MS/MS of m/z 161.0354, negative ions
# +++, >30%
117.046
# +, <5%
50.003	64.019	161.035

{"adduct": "[M-H]-", "candidate_formulas": "C8H6N2O2 (-1.5 ppm)", "formula": "C8H6N2O2", "precursor_ion": "C8H5N2O2-", "fragments": "117.046 C7H5N2-", "smiles": "O=C(O)c1ccc2[nH]ccc2n1", "name": "1H-pyrrolo[3,2-b]pyridine-5-carboxylic acid", "instrument": "Orbitrap ID-X, MSn scans merged into one pseudo-MS2", "collision_energy": "merged NCE 20/30/40/60"}
